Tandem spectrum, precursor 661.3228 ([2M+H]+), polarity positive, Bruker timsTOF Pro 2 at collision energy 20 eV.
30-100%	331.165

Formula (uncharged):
C18H22N2O4
